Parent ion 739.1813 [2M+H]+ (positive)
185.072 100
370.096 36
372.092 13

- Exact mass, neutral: 369.0880
- Deduce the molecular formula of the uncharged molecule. C19H16ClN3O3
- Functional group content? ester; amide; methoxy; benzene ring; pyrazole; aryl chloride
- Compound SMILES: COC(=O)c1ccc(NC(=O)c2cc(C)n(-c3ccccc3)n2)cc1Cl
- Which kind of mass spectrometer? Bruker timsTOF Pro 2
- Which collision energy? 20/40/60 eV combined
- Collision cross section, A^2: 271.8
